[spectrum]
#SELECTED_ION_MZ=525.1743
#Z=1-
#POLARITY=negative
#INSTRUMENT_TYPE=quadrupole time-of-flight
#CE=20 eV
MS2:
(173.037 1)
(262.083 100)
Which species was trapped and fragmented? [2M-H]-
Elemental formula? C12H13N3O4
Which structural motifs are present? carboxylic acid; amide; benzene ring; imidazole
Predicted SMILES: c12ccccc1[nH]c(=O)n2CC(=O)NC(C)C(=O)O
